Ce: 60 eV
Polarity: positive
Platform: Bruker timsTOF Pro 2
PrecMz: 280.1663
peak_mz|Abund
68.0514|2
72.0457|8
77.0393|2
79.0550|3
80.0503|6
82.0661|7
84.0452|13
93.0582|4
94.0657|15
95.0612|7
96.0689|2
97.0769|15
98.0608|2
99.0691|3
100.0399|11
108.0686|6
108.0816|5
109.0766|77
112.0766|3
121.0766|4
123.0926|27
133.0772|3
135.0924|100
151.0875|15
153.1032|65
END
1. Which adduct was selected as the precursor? [M+H]+
2. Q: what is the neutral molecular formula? C14H21N3O3
3. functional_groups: lactone, tertiary amine, morpholine, pyrazole
4. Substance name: 3-{2-[(3,5-dimethyl-1H-pyrazol-1-yl)methyl]morpholin-4-yl}oxolan-2-one
5. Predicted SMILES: Cc1cc(C)n(CC2CN(C3CCOC3=O)CCO2)n1
